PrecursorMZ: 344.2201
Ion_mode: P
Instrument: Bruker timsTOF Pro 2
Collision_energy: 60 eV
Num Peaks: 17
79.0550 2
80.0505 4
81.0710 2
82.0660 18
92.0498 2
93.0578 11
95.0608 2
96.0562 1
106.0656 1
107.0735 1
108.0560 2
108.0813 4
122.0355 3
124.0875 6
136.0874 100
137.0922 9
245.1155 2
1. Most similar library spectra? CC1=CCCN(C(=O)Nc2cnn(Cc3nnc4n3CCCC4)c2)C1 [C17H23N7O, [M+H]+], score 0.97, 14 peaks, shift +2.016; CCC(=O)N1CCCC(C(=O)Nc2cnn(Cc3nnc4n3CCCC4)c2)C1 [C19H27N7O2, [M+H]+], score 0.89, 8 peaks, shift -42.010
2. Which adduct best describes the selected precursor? [M+H]+
3. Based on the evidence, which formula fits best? C17H25N7O
4. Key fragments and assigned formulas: 136.0874 C7H10N3+; 93.0578 C6H7N+; 82.0660 C5H8N+
5. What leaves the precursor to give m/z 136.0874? C10H16N4O
6. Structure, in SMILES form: n1nc(Cn2cc(NC(=O)NC3CC3CCC)cn2)n2c1CCCC2
